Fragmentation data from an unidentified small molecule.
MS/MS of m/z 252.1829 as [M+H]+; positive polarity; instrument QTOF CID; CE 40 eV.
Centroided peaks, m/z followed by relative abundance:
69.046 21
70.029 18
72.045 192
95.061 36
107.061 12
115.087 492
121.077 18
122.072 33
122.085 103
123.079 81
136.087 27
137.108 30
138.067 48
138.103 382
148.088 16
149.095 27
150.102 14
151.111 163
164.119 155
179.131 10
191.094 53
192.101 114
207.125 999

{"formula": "C12H21N5O", "smiles": "CC(C)c1nccc(NCCNC(=O)N(C)C)n1"}
